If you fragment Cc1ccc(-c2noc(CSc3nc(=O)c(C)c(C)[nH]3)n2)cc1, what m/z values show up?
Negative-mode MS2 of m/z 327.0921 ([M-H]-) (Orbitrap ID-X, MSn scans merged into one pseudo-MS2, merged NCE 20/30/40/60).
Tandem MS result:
41.9982 / 28, 57.9752 / 18, 59.9910 / 2, 70.9832 / 16, 148.0509 / 4, 155.0276 / 10, 167.0274 / 100, 168.0355 / 6, 327.0900 / 4
